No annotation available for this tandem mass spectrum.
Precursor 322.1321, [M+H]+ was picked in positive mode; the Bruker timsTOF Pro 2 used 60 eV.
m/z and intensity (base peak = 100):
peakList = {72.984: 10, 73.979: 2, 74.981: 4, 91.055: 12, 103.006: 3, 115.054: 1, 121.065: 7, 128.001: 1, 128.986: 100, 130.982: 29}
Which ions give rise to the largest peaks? 128.986 C4H2ClN2O+, 103.006 C3H4ClN2+, 91.055 C7H7+. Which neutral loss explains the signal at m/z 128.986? C12H19NO. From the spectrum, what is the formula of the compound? C16H20ClN3O2. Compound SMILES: CCn1ncc(Cl)c1C(=O)NC(C)(C)c1ccccc1OC. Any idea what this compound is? 4-chloro-1-ethyl-N-[2-(2-methoxyphenyl)propan-2-yl]-1H-pyrazole-5-carboxamide.
